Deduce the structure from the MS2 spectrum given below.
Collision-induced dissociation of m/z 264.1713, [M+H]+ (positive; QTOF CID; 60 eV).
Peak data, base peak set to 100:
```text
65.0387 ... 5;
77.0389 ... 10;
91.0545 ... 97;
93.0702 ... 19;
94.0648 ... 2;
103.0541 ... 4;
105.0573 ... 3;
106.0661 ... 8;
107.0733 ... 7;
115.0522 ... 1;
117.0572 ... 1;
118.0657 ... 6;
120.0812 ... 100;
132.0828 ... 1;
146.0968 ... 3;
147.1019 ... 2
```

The [M+H]+ assignment implies a neutral mass of 264.1713 - 1.0073 = 263.1640 Da.
Formula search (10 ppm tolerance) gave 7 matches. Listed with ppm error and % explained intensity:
C7H21N9S -0.1 ppm, 12%
C14H21N3O2 +2.5 ppm, 98%
C7H18FN9O +8.3 ppm, 59%
The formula C14H21N3O2 best accounts for the observed fragments, at +2.5 ppm and RDBE 6.
Taking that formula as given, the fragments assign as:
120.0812 C8H10N+, loss of C6H12N2O2
118.0657 C8H8N+, loss of C6H14N2O2
107.0733 C7H9N+, loss of C7H13N2O2
106.0661 C7H8N+, loss of C7H14N2O2
93.0702 C7H9+, loss of C7H13N3O2
91.0545 C7H7+, loss of C7H15N3O2
77.0389 C6H5+, loss of C8H17N3O2; phenyl
Each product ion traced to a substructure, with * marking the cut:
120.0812 *CN(*)c1ccccc1C
118.0657 *CN(*)c1ccccc1C
107.0733 *N(*)c1ccccc1C
106.0661 *N(*)c1ccccc1C
Here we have 3-methyl-1-{2-[(2-methylphenyl)(propan-2-yl)amino]acetyl}urea, C14H21N3O2, whose SMILES is CNC(=O)NC(=O)CN(c1ccccc1C)C(C)C.
